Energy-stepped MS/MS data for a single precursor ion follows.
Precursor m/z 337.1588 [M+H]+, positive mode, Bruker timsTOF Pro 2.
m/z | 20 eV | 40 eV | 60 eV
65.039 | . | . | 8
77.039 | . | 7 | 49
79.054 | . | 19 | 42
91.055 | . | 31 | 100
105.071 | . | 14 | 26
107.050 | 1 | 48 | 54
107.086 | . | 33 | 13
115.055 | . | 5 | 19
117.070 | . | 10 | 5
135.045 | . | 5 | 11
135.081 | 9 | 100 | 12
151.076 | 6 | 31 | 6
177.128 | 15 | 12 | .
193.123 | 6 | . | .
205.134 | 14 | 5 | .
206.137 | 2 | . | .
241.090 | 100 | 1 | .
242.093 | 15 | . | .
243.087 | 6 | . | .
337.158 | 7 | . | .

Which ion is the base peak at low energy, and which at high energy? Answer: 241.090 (C12H17O3S+) and 91.055 (C7H7+), respectively.
Q: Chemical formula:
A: C17H24N2O3S
Q: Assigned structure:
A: CCCOc1ccc(S(=O)(=O)n2nc(C)cc2C)cc1C(C)C
Q: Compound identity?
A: 3,5-dimethyl-1-[3-(propan-2-yl)-4-propoxybenzenesulfonyl]-1H-pyrazole
